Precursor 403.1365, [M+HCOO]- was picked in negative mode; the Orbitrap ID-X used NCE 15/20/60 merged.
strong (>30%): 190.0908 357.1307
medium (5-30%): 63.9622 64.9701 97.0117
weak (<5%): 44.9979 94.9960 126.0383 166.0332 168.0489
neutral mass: 358.1385
precursor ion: C17H27N2O5S2-
fragments: 357.1307 C16H25N2O3S2-; 190.0908 C8H16NO2S-; 97.0117 C5H5S-; 64.9701 HO2S-; 63.9622 O2S-
neutral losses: CH2O2 (formic acid from the adduct) to 357.1307
formula: C16H26N2O3S2
rdbe: 5
groups: amide, sulfonamide, thiophene, long alkyl chain
smiles: c1cc(CCNC(C)=O)sc1S(=O)(=O)NC1CCCCCCC1
